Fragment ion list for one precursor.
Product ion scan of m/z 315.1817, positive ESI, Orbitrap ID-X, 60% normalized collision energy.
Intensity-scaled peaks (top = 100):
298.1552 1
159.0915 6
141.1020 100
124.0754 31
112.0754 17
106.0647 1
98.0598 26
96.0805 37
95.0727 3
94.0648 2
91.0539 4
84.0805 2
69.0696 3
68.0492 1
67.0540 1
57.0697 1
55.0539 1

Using [M+H]+, the arithmetic 315.1817 - 1.0073 gives 314.1744 Da for M.
Neutral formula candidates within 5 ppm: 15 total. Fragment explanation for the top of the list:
C8H24FN8O2P +0.1 ppm, 84%
C17H22N4O2 +0.5 ppm, 100%
C14H23FN4O3 -3.2 ppm, 98%
C12H22F4N4O +4.6 ppm, 81%
C15H27N2O3P -4.8 ppm, 97%
Result: C17H22N4O2 (+0.5 ppm, RDBE 9). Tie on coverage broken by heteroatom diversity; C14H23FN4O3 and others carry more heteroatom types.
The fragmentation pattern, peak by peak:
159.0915 C10H11N2+, loss of C7H12N2O2
141.1020 C7H13N2O+, loss of C10H10N2O
124.0754 C7H10NO+, loss of C10H13N3O
112.0754 C6H10NO+, loss of C11H13N3O
98.0598 C5H8NO+, loss of C12H15N3O
96.0805 C6H10N+, loss of C11H13N3O2
91.0539 C7H7+, loss of C10H16N4O2; benzyl/tropylium
Pieces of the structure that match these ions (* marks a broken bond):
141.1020 *CN1CCC(C(N)=O)CC1
96.0805 *CN1CCC(*)CC1
91.0539 *C(*)c1ccccc1
What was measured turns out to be C(=O)(CN1CCC(C(N)=O)CC1)N1N=CCC1c1ccccc1, i.e. C17H22N4O2.
